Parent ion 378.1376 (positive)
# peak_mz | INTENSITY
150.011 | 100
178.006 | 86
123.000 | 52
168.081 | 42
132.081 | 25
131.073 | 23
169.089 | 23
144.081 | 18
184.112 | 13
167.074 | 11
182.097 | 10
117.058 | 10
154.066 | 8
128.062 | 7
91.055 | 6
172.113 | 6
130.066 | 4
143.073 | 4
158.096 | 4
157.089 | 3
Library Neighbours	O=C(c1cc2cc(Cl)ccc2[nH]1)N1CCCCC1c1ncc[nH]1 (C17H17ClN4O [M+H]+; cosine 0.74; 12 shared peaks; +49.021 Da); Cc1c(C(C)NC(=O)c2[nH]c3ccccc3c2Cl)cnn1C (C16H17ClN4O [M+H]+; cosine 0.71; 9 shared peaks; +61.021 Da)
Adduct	[M+H]+
Candidate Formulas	C22H20ClN3O (+2.2 ppm), C11H27N3O7S2 (+3.4 ppm), C17H20FN5O2S (-4.9 ppm), C17H26ClFNO3P (-5.2 ppm), C12H28NO8PS (+8.0 ppm); 99 CHNOPSFCl formulas within 10 ppm
Formula	C22H20ClN3O
Fragments	178.006 C9H5ClNO+; 168.081 C12H10N+; 150.011 C8H5ClN+; 132.081 C9H10N+; 131.073 C9H9N+
Smiles	c1(C2CCN(C(=O)c3[nH]c4ccccc4c3Cl)C2)cn(C)c2ccccc12
Instrument	Bruker timsTOF Pro 2
Collision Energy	60 eV
Ccs	184.8
